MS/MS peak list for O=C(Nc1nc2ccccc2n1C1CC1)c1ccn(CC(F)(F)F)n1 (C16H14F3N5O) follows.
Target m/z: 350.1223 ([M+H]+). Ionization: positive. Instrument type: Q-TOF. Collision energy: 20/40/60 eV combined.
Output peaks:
Small: 131.042 / 157.021 [C6H3F2N2O+] / 159.043 / 292.081 [C13H9F3N5+] / 332.112 [C16H13F3N5+]
Medium: 151.048 [C5H6F3N2+] / 200.082 [C11H10N3O+] / 281.089
Large: 177.028 [C6H4F3N2O+] / 350.124 [C16H15F3N5O+]
